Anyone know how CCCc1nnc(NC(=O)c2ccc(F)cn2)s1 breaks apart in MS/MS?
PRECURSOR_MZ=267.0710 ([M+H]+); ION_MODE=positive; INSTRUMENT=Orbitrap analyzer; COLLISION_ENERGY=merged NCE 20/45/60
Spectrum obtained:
big peaks (over 30%): 114.0349 267.0713 [C11H12FN4OS+]
mid-size peaks (5 to 30%): 96.0243 [C5H3FN+] 98.0399 [C5H5FN+] 142.0298 170.0384 [C6H8N3OS+]
small peaks (up to 5%): 70.0649 76.0180 [C5H2N+]
